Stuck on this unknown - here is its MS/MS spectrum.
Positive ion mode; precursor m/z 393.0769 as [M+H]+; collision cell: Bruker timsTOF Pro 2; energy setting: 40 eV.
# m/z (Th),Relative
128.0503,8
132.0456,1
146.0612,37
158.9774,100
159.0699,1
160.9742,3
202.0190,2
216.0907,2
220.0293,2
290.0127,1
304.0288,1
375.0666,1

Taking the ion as [M+H]+, the neutral mass is 393.0769 - 1.0073 = 392.0696 Da.
Got 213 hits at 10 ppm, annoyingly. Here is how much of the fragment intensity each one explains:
C19H18Cl2N2O3 +0.4 ppm, 100%
C18H18ClN2O4P +0.9 ppm, 100%
C12H11F3N6O6 +1.0 ppm, 100%
C9H16Cl2F2N8O3 +1.5 ppm, 100%
C10H13F5N6O3S +1.6 ppm, 100%
Fragment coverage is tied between C19H18Cl2N2O3 and C12H11F3N6O6; the assignment is C19H18Cl2N2O3 (+0.4 ppm, RDBE 11).
Which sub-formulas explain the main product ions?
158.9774 C7H5Cl2+, loss of C12H14N2O3
146.0612 C9H8NO+, loss of C10H11Cl2NO2
128.0503 C9H6N+, loss of C10H13Cl2NO3
Which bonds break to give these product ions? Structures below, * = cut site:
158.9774 *Cc1ccc(Cl)c(Cl)c1
146.0612 *CC1C(=O)Nc2ccccc21
Confirmed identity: N-[(3,4-dichlorophenyl)methyl]-N-(2-hydroxyethyl)-2-(2-oxo-2,3-dihydro-1H-indol-3-yl)acetamide, C19H18Cl2N2O3, C(CO)N(Cc1ccc(Cl)c(Cl)c1)C(=O)CC1C(=O)Nc2ccccc21
